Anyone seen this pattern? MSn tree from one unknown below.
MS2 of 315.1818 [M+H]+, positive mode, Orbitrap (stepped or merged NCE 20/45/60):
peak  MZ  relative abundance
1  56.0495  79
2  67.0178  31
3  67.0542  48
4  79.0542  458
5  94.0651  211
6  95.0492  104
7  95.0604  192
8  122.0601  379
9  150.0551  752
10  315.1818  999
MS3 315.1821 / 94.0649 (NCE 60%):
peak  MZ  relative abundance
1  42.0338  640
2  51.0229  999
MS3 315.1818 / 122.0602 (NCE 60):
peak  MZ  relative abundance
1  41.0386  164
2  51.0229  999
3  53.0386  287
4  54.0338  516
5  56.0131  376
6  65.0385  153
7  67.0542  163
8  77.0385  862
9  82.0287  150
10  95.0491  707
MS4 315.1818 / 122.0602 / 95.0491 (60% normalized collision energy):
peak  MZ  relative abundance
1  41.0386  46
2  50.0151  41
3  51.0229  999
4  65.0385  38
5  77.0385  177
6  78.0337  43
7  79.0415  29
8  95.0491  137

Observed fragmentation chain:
C17H23N4O2+, minus C11H15N3O2 gives C6H8N+
C17H23N4O2+, minus C10H15N3O gives C7H8NO+, minus CHN gives C6H7O+
FORMULA	C17H22N4O2
SMILES	CCc1cc(C(=O)N2CCC(Cc3cnn(C)c3)C2)cc(=O)[nH]1
